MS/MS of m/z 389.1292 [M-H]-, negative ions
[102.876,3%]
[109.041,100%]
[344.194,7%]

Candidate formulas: C18H22N4O4S (+0.8 ppm), C15H28F2O5S2 (+4.8 ppm), C13H28FN2O6PS (-6.4 ppm); 139 CHNOPSFCl formulas within 10 ppm
Formula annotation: C18H22N4O4S
MS2 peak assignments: 109.041 C5H5N2O-
Identify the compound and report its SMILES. CNC(=O)c1ccc(S(=O)(=O)NC2(c3noc(C4CC4)n3)CCCC2)cc1
Instrument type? Bruker timsTOF Pro 2
Collision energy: 20/40/60 eV combined
Collision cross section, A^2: 194.5
